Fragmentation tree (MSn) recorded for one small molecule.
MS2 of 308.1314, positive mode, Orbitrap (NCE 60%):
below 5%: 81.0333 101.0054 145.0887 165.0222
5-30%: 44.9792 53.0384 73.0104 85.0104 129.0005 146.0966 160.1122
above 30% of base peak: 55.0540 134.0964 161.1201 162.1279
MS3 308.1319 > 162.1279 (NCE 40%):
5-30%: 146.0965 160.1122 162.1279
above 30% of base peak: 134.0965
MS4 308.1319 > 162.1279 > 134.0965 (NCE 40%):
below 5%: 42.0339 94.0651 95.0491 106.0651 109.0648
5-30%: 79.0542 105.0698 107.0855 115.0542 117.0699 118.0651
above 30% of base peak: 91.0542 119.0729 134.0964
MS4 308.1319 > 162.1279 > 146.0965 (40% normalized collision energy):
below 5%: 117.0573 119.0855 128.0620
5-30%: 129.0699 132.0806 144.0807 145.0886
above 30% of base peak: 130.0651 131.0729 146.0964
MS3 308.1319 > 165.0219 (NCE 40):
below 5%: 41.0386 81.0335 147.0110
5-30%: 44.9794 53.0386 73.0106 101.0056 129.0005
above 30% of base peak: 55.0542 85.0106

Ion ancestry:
C16H22NO3S+ -(C5H6O3S)-> C11H16N+ -(C2H4)-> C9H12N+
C16H22NO3S+ -(C5H6O3S)-> C11H16N+ -(CH4)-> C10H12N+
{"adduct": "[M+H]+", "formula": "C16H21NO3S", "smiles": "Cc1cc(C)c2c(c1)N(C(=O)C1CCS(=O)(=O)C1)CCC2"}
